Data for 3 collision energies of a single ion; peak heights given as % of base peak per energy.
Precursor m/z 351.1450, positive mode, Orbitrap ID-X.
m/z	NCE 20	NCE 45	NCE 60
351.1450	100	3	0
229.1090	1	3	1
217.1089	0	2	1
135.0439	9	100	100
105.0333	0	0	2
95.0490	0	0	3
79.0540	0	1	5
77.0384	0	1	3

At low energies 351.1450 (C19H19N4O3+) dominates the spectrum; 135.0439 (C8H7O2+) does so at high energies.
How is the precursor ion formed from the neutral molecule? [M+H]+. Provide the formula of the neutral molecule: C19H18N4O3. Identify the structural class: Pyrimidines and pyrimidine derivatives. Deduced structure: COc1cccc(-c2cc(NCc3ccc4c(c3)OCO4)nc(N)n2)c1.
